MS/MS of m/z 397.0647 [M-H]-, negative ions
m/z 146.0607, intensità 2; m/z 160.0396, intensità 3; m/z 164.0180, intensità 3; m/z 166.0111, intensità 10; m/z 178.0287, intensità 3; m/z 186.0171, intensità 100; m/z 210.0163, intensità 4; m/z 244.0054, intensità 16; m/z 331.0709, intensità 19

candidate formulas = C18H14F4N2O2S (+1.9 ppm), C15H13ClF6N4 (-3.3 ppm), C14H21Cl2FN4O2S (-6.7 ppm); 234 CHNOPSFCl formulas within 10 ppm
formula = C18H14F4N2O2S
precursor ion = C18H13F4N2O2S-
fragments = 331.0709 C17H10F3N2O2-, 244.0054 C10H5F3NOS-, 186.0171 C8H3F3NO-
rdbe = 11
smiles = O=C(Nc1cc(C(F)(F)F)ccc1F)C1CSCN1C(=O)c1ccccc1
instrument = Bruker timsTOF Pro 2
collision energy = 40 eV
ccs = 185.8
